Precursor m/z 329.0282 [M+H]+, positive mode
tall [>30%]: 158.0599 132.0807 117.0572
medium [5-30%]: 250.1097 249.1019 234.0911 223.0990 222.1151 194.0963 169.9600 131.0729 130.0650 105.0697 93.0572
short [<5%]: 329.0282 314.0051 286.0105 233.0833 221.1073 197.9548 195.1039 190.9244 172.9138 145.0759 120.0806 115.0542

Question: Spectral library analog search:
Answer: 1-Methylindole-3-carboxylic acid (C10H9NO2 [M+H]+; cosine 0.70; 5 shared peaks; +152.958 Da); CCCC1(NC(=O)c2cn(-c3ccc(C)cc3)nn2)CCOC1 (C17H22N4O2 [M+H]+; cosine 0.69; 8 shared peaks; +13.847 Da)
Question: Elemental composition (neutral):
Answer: C16H13BrN2O
Question: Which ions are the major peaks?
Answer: 158.0599 C10H8NO+, 132.0807 C9H10N+, 117.0572 C8H7N+
Question: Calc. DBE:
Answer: 11
Question: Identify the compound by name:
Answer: 2-(4-bromophenyl)-4-(4-methylphenyl)-2,4-dihydro-3H-pyrazol-3-one
Question: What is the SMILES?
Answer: Cc1ccc(C2C=NN(c3ccc(Br)cc3)C2=O)cc1
Question: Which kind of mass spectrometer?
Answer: Orbitrap ID-X
Question: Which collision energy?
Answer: NCE 45
